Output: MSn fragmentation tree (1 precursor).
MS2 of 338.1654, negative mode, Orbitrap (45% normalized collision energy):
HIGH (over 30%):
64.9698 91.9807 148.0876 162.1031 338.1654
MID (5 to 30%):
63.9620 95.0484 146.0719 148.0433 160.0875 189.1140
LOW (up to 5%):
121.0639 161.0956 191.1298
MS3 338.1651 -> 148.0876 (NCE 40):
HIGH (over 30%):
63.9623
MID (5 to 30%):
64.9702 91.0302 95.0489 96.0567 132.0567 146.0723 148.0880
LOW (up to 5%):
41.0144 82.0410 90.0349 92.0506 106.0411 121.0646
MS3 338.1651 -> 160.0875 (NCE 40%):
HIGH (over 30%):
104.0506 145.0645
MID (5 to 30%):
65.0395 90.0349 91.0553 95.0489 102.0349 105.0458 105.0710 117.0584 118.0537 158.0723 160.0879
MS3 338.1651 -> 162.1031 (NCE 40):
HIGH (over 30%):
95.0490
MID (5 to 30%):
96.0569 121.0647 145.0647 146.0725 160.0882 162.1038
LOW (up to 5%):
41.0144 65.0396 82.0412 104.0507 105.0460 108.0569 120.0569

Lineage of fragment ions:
C15H24N5O2S- -(C7H14N2O2S)-> C8H10N3-
C15H24N5O2S- -(C6H14N2O2S)-> C9H10N3-
C15H24N5O2S- -(C6H12N2O2S)-> C9H12N3-
Adduct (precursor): [M-H]-. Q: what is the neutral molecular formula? C15H25N5O2S. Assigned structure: Cc1nc(C2CN(S(=O)(=O)N3CCCCC3)CC2C2CC2)n[nH]1.
